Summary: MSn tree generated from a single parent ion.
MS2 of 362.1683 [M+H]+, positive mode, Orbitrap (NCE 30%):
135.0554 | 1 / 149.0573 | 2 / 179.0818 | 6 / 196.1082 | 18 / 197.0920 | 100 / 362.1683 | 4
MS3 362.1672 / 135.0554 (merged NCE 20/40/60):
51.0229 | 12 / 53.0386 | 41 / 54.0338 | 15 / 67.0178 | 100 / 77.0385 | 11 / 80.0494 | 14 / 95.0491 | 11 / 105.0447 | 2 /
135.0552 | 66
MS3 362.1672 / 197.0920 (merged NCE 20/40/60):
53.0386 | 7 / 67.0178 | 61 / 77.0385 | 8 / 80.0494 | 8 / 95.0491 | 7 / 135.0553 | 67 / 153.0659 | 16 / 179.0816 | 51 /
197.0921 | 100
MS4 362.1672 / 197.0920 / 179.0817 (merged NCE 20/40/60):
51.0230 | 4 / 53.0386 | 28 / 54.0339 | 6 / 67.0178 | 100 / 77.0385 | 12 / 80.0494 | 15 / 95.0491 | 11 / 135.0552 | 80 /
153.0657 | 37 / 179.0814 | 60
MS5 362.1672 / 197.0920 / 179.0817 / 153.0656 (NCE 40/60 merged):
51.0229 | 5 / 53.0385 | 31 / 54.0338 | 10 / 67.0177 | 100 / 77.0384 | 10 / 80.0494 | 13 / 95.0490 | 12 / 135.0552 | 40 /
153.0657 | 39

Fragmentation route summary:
C16H23F3N3O3+, minus C9H16F3NO2 gives C7H7N2O+
Q: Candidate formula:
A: C16H22F3N3O3
Q: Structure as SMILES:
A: CC1Cc2c(C(=O)NC3CCC(O)(C(F)(F)F)CC3)n[nH]c2C(C)O1
